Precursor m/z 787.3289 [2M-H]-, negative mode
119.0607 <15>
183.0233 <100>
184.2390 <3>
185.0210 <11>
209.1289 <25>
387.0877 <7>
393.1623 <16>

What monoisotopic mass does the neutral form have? 394.1675. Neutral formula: C18H26N4O4S. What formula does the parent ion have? C36H51N8O8S2-. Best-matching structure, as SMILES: CC1CCCN(C(=O)C2CC(=O)N(c3cccc(S(N)(=O)=O)c3)C2)C1CN. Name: 3-{4-[2-(aminomethyl)-3-methylpiperidine-1-carbonyl]-2-oxopyrrolidin-1-yl}benzene-1-sulfonamide. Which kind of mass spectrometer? Bruker timsTOF Pro 2. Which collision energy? stepped 20/40/60 eV. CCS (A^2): 272.0.
